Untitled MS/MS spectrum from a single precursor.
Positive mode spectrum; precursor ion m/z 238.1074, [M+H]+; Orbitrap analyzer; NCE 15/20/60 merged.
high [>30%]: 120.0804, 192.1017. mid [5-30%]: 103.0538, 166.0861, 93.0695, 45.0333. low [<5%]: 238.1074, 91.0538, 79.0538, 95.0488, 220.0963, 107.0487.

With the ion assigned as [M+H]+, the free molecule has mass 238.1074 - 1.0073 = 237.1001.
5 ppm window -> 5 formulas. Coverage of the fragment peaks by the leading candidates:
C12H15NO4 +0.1 ppm, 100%
C10H17F2NOS +1.0 ppm, 7%
C7H16ClN5O2 +3.7 ppm, 9%
C6H16N5O3P +4.4 ppm, 10%
Selected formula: C12H15NO4 (error +0.1 ppm, RDBE 6).
Explaining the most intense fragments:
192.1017 C11H14NO2+, loss of formic acid (or H2O + CO) (CH2O2)
166.0861 C9H12NO2+, loss of C3H4O2
120.0804 C8H10N+, loss of C4H6O4; phenylalanine immonium
103.0538 C8H7+, loss of C4H9NO4
93.0695 C7H9+, loss of C5H7NO4
45.0333 C2H5O+, loss of C10H11NO3
Possible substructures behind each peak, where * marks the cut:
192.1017 *C(Cc1ccccc1)NC(=O)C(C)O
166.0861 *NC(Cc1ccccc1)C(=O)O
120.0804 *NC(*)Cc1ccccc1
103.0538 *C(*)Cc1ccccc1
Where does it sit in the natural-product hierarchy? Amino acids and Peptides / Small peptides / Dipeptides
Known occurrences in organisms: Mus musculus, Homo sapiens, Equus ferus and 1 more
The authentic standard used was N-lactoyl-phenylalanine, C12H15NO4, SMILES CC(O)C(=O)NC(Cc1ccccc1)C(=O)O.
